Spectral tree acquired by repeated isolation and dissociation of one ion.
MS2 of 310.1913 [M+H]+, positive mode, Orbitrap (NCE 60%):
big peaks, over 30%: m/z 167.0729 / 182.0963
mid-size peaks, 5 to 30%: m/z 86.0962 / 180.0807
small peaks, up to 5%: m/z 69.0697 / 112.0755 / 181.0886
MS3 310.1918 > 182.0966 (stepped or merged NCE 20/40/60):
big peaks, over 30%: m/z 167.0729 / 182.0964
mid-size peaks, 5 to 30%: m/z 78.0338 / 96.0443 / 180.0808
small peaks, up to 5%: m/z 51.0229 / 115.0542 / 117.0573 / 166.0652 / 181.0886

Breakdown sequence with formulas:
C19H24N3O+ -(C6H12N2O)-> C13H12N+
Based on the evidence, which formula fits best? C19H23N3O
Inferred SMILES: O=C(NC(Cc1ccccn1)c1ccccc1)N1CCCCC1
